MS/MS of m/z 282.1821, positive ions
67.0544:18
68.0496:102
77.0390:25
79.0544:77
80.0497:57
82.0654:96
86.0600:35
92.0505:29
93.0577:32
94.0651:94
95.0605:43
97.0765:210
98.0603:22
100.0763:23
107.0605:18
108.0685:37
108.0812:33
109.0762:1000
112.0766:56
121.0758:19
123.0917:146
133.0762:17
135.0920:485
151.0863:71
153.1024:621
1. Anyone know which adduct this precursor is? [M+H]+
2. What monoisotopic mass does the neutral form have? 281.1739
3. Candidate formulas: C12H28NO4P (-2.7 ppm), C14H23N3O3 (+3.1 ppm), C14H23F4N (-6.5 ppm); 12 CHNOPSFCl formulas within 10 ppm
4. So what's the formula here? C14H23N3O3
5. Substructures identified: amide, morpholine, pyrazole
6. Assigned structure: CCOCC(=O)N1CCOC(Cn2nc(C)cc2C)C1
7. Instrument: Bruker timsTOF Pro 2
8. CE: 60 eV
9. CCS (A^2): 162.4
